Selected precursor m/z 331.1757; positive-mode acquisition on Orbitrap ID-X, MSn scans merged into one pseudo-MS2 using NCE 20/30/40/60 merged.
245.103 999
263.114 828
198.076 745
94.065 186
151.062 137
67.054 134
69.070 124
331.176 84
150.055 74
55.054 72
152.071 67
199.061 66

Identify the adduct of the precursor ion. [M+H]+. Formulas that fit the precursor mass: C11H23N8O2P (+0.8 ppm), C12H22F4N4O2 (+1.6 ppm), C13H27FO8 (-1.7 ppm), C17H22N4O3 (-2.3 ppm), C11H27ClN4O5 (+4.3 ppm); 21 CHNOPSFCl formulas within 5 ppm. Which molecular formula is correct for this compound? C17H22N4O3. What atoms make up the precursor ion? C17H23N4O3+. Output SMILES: C1CC1C(C)n1nccc1NC(=O)c1coc(C2CCOCC2)n1. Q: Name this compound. N-[1-(1-cyclopropylethyl)-1H-pyrazol-5-yl]-2-(oxan-4-yl)-1,3-oxazole-4-carboxamide.
